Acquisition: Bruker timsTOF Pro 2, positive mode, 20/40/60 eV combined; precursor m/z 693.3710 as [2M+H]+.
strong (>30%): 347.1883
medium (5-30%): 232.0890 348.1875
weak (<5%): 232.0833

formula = C18H23FN4O2
